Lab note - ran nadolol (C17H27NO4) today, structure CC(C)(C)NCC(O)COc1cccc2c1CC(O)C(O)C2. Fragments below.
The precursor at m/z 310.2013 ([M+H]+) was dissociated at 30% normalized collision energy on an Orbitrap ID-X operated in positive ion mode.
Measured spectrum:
strong (>30%): 201.0907 236.1274 254.1381
medium (5-30%): 56.0493 74.0597 310.2014
